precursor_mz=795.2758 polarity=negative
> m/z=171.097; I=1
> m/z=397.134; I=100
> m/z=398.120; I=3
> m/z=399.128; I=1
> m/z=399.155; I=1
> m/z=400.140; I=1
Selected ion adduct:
[2M-H]-
What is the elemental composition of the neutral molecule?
C20H22N4O3S
Predicted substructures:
amide; sulfonamide; benzene ring; pyrazole
Candidate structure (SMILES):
CNS(=O)(=O)c1cc(NC(=O)c2c(C)nn(-c3ccccc3)c2C)ccc1C
MS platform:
Bruker timsTOF Pro 2
Which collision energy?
40 eV
Collision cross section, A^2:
277.9
